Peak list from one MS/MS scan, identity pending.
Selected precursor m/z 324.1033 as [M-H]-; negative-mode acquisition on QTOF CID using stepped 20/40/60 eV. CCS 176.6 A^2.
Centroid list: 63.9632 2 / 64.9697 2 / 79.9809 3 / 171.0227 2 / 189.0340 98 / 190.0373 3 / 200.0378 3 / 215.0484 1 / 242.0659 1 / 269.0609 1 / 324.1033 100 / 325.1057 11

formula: C14H19N3O4S
smiles: CCc1cc(CNS(=O)(=O)N2CCCC2c2ccco2)on1
